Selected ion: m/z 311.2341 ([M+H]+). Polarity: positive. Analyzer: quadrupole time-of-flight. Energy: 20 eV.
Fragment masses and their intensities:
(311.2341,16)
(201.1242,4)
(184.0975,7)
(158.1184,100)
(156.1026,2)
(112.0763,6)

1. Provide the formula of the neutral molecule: C17H30N2O3
2. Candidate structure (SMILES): C1(NC(=O)N2CCC(C(=O)OCC)CC2)CCCC(C)C1C
